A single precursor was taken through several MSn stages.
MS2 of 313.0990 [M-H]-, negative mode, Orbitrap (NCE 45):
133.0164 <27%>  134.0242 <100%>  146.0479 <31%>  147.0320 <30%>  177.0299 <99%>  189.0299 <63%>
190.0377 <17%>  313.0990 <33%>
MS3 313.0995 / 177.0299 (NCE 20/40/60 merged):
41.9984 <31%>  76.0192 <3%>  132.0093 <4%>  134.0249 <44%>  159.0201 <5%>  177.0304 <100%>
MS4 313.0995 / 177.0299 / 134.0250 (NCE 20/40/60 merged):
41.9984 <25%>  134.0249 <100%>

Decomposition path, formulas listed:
C17H14FN2O3-, minus C9H9F gives C8H5N2O3-, minus CHNO gives C7H4NO2-
Formula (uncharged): C17H15FN2O3. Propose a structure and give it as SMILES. CC(CNC(=O)c1cccc2[nH]c(=O)oc12)c1cccc(F)c1.
